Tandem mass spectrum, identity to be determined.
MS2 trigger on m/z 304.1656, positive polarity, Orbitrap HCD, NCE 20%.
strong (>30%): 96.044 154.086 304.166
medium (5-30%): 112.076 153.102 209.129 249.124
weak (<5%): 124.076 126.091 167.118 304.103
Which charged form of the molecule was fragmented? [M+H]+. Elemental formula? C16H21N3O3. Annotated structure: CC(=O)N1CCC(C(=O)N2CC(Oc3ccncc3)C2)CC1.
